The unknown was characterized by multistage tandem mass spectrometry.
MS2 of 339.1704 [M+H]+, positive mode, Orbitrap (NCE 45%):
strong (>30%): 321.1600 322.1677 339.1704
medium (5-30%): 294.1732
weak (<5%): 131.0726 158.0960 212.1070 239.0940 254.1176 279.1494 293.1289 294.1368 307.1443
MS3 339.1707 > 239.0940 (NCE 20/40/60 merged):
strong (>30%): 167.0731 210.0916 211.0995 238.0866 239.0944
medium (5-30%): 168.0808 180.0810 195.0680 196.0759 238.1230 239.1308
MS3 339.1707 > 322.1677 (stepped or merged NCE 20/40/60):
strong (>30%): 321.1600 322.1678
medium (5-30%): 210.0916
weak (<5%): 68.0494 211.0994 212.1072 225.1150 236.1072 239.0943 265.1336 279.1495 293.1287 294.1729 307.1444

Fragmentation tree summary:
C20H23N2O3+ -(C5H10NO)-> C15H13NO2+
C20H23N2O3+ -(HO)-> C20H22N2O2+
Give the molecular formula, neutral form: C20H22N2O3
Structural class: Organoheterocyclic compounds / Quinolizines
Identify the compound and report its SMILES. COc1ccc2c(c1)N1C(=O)CC34C=CC[N+]5([O-])CCC2C(CC3)C145
